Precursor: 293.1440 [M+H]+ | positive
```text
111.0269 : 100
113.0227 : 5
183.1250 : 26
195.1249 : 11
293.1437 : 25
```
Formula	C14H20N4OS
Precursor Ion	C14H21N4OS+
Fragments	195.1249 C9H15N4O+, 183.1250 C8H15N4O+, 111.0269 C6H7S+
Groups	tertiary amine, morpholine, thiophene
Smiles	CCn1cnnc1C1CN(Cc2sccc2C)CCO1
Instrument	Bruker timsTOF Pro 2
Collision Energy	20 eV
Ccs	163.8
